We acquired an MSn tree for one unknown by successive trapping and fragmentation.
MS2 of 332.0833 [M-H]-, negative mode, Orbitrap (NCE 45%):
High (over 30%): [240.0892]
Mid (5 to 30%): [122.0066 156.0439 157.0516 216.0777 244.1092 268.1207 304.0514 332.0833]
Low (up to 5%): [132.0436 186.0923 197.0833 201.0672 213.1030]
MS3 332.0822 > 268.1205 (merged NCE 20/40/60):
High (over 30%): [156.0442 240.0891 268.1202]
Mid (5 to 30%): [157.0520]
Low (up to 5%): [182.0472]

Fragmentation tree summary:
C14H14N5O3S- -(O2S)-> C14H14N5O-
Q: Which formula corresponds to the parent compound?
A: C14H15N5O3S
Q: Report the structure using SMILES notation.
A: CC1(NC(=O)c2ccc3c(c2)S(=O)(=O)Nc2ncnn2-3)CCC1
